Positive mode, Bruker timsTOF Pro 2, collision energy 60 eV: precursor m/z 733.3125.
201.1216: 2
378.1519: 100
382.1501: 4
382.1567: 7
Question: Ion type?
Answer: [2M+Na]+
Question: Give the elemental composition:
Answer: C16H20F3N5O
